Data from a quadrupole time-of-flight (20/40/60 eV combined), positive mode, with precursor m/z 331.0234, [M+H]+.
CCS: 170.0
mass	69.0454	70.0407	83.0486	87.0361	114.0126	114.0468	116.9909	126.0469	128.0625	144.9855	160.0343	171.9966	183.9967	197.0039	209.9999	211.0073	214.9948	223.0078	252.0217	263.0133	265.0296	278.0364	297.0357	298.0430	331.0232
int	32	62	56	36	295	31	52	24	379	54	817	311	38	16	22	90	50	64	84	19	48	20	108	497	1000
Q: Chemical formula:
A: C12H9ClF2N4OS
Q: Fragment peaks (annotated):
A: 160.0343 C5H7FN3S+; 114.0126 C3H4N3S+; 70.0407 C2H4N3+
Q: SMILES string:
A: FCCn1ncnc1CSc1nc2cc(F)cc(Cl)c2o1
Q: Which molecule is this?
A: 7-chloro-5-fluoro-2-({[1-(2-fluoroethyl)-1H-1,2,4-triazol-5-yl]methyl}sulfanyl)-1,3-benzoxazole
